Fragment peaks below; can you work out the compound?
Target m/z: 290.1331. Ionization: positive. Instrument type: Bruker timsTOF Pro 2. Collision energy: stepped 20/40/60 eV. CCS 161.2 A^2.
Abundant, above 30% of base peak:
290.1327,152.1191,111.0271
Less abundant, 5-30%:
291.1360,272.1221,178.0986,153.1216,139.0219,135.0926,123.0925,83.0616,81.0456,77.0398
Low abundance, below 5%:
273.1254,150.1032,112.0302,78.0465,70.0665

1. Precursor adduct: [M+H]+
2. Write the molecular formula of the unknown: C15H19N3OS
3. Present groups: amide; piperidine; thiophene; pyrazole
4. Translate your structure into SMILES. CC(C(=O)N1CCCC(c2ccn[nH]2)C1)c1cccs1
